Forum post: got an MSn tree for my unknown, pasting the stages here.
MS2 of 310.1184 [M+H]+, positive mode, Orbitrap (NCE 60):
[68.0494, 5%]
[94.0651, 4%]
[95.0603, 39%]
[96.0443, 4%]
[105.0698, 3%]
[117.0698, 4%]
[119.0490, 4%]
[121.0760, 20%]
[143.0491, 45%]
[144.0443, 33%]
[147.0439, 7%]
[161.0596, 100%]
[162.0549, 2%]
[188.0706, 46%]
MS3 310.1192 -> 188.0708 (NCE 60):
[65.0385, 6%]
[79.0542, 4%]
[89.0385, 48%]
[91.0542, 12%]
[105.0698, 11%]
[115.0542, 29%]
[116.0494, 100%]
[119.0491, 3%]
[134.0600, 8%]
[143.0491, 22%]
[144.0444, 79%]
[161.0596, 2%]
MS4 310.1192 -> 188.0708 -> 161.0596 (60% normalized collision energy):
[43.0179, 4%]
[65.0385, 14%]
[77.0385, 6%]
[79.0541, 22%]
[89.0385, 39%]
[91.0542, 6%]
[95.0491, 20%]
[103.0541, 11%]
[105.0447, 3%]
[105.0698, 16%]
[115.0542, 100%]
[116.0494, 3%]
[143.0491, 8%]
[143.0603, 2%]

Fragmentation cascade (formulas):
C17H16N3O3+ -(C6H6N2O)-> C11H10NO2+ -(CHN)-> C10H9O2+
Q: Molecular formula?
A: C17H15N3O3
Q: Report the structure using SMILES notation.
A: c12ccc(C)cc1C(=O)N(C(C)C(=O)Nc1cccnc1)C2=O
